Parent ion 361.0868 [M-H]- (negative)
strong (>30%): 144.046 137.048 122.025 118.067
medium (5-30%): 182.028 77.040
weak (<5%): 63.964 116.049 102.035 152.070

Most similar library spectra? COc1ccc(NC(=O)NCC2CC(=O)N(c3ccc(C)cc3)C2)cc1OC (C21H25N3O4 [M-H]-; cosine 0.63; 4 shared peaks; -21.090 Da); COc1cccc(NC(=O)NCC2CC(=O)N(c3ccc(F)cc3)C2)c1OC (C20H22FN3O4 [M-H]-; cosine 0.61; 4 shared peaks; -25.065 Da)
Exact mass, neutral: 362.0936
Possible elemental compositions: C25H14O3 (-0.6 ppm), C17H18N2O5S (+1.2 ppm), C18H11FN6O2 (+3.7 ppm), C15H21ClFN2O3P (-6.0 ppm); 125 CHNOPSFCl formulas within 10 ppm
Composition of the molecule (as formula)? C17H18N2O5S
Deduce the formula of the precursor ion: C17H17N2O5S-
What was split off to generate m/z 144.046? C8H11NO4S
Canonical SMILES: COc1ccc(NC(=O)NC2CS(=O)(=O)c3ccccc32)cc1OC
MS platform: Bruker timsTOF Pro 2
Collision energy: 40 eV
Collision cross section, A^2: 178.3
